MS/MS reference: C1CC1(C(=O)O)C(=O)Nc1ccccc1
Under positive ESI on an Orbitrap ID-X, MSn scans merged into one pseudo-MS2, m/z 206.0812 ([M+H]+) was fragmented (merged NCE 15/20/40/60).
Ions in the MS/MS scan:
41.0386	33
43.0179	59
51.0229	257
53.0022	96
65.0385	39
69.0334	72
77.0385	214
92.0495	113
94.0650	597
95.0127	108
95.0491	202
113.0231	343
115.0543	288
120.0443	151
130.0288	65
142.0652	80
170.0601	196
188.0706	999
206.0811	230
